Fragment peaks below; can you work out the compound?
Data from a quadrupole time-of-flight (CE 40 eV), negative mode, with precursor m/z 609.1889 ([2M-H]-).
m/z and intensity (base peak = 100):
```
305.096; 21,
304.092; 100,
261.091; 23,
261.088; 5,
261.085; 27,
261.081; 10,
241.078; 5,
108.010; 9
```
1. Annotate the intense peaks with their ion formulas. 304.092 C12H13F3N3O3-
2. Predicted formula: C12H14F3N3O3
3. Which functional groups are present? amide, piperidine, pyrimidine, trifluoromethyl
4. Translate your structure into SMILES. c1cn(CC(=O)N2CCCC(C(F)(F)F)C2)c(=O)[nH]c1=O
